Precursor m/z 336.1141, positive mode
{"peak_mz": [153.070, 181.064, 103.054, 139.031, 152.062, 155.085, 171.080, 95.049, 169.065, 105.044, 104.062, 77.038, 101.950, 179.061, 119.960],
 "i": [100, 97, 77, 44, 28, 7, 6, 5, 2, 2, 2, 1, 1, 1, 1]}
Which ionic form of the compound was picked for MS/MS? [M+H]+
MolecularFormula: C21H18ClNO
Q: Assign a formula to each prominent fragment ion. 181.064 C13H9O+; 153.070 C12H9+; 152.062 C12H8+; 139.031 C8H8Cl+; 103.054 C8H7+
Key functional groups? amide; benzene ring; aryl chloride
Structure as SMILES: O=C(NCCc1cccc(Cl)c1)c1ccc(-c2ccccc2)cc1
Instrument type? Orbitrap ID-X
CE: NCE 60%
